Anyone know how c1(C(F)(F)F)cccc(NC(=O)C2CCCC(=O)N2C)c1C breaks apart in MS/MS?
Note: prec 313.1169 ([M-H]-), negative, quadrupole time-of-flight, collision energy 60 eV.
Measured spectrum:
114.035 ... 24
114.040 ... 3
134.041 ... 51
154.047 ... 100
160.020 ... 5
174.054 ... 8
180.027 ... 3
184.037 ... 3
CCS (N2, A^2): 169.5
